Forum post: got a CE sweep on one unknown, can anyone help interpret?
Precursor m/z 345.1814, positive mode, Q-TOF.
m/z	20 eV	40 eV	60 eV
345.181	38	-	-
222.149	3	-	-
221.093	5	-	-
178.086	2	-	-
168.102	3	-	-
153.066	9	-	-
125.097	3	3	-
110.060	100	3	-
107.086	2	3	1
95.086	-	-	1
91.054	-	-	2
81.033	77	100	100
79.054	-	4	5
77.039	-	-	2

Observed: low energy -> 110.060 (C6H8NO+) base peak; high energy -> 81.033 (C5H5O+) base peak.
Adduct	[M+H]+
Formula	C19H24N2O4
Smiles	O=C(NC1CCCC2OCCC12)N(Cc1ccco1)Cc1ccco1
Name	1,1-bis[(furan-2-yl)methyl]-3-(octahydro-1-benzofuran-4-yl)urea
